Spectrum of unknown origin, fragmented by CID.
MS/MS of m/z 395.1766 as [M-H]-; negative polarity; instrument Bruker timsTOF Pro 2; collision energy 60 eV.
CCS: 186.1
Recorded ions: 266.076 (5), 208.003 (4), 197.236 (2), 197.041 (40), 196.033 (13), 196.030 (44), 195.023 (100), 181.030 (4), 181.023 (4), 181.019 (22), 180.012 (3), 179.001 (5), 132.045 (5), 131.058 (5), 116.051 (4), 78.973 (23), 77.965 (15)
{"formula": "C18H28N4O4S", "groups": "amide, alcohol, tertiary amine, sulfonamide, benzene ring, piperazine", "smiles": "CC1CN(CC(=O)N2CCc3cc(S(N)(=O)=O)ccc32)CC(C)N1CCO"}
